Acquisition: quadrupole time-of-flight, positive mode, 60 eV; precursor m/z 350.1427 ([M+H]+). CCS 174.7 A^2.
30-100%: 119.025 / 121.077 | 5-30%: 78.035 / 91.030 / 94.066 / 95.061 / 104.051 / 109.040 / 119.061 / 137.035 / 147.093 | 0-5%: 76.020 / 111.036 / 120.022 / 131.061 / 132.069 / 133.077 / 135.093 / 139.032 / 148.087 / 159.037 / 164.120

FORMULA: C16H17F2N5O2
NAME: N-[6-(difluoromethoxy)pyridin-3-yl]-4-(pyridin-2-yl)piperazine-1-carboxamide
SMILES: O=C(Nc1ccc(OC(F)F)nc1)N1CCN(c2ccccn2)CC1
